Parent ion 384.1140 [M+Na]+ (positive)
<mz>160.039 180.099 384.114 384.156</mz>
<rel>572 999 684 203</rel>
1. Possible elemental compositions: C11H28N3O4PS2 (-3.1 ppm), C18H20FN3O2S (-3.5 ppm), C11H20N7O5P (-4.4 ppm); 45 CHNOPSFCl formulas within 5 ppm
2. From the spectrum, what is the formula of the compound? C18H20FN3O2S
3. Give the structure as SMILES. O=C(CCc1csc(NC(=O)c2ccc(F)cc2)n1)NC1CCCC1
4. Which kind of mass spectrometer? Orbitrap ID-X
5. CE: stepped or merged NCE 20/45/60
